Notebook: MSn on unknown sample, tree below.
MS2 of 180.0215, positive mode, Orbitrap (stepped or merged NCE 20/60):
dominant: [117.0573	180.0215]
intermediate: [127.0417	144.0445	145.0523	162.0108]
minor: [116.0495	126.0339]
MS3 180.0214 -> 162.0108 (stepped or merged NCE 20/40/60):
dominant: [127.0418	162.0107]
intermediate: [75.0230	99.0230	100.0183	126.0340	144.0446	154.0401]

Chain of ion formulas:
C9H7ClNO+ -(H2O)-> C9H5ClN+
ADDUCT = [M+H]+
FORMULA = C9H6ClNO
SMILES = Oc1ccc(Cl)c2cccnc12
NAME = 5-CHLORO-8-HYDROXYQUINOLINE
